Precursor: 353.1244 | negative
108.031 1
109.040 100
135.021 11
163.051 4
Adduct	[M-H]-
Candidate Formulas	C14H22F3N2O3P (-1.0 ppm), C18H18N4O4 (-3.2 ppm), C15H28Cl2N2OS (+4.9 ppm), C11H15F5N8 (-6.5 ppm), C15H21F3O6 (+7.5 ppm); 79 CHNOPSFCl formulas within 10 ppm
Formula	C18H18N4O4
Fragments	163.051 C8H7N2O2-; 135.021 C6H3N2O2-; 109.040 C5H5N2O-
Groups	amide; methoxy; benzene ring; pyridine
Name	N-(3-hydroxypyridin-4-yl)-4-[3-(4-methoxyphenyl)-1,2,4-oxadiazol-5-yl]butanamide
Smiles	COc1ccc(-c2noc(CCCC(=O)Nc3ccncc3O)n2)cc1
Instrument	Bruker timsTOF Pro 2
Collision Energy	40 eV
Ccs	201.5
